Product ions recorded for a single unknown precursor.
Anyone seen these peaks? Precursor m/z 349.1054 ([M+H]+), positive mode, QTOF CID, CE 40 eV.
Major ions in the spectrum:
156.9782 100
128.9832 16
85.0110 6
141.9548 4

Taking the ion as [M+H]+, the neutral mass is 349.1054 - 1.0073 = 348.0981 Da.
Of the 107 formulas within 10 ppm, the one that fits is C17H20N2O2S2 (+4.3 ppm, RDBE 9).
Peak-by-peak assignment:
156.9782 C6H5OS2+, loss of C11H16N2O
141.9548 C5H2OS2+, loss of C12H19N2O
128.9832 C5H5S2+, loss of C12H16N2O2
85.0110 C4H5S+, loss of C13H16N2O2S
Structural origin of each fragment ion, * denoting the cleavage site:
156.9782 *C(=O)c1sccc1SC
141.9548 *Sc1ccsc1C(*)=O
128.9832 *c1sccc1SC
85.0110 *c1ccsc1*
Compound: CC(C)(C)C(=O)Nc1cccc(NC(=O)c2sccc2SC)c1; Formula: C17H20N2O2S2
